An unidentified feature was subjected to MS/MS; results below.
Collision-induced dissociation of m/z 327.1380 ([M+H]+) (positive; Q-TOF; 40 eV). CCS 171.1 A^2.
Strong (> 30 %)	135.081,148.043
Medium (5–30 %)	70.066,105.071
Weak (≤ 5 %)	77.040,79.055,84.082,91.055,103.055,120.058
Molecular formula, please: C15H22N2O4S
Which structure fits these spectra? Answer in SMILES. COc1ccc(CCNC(=O)C2CCCN2S(C)(=O)=O)cc1
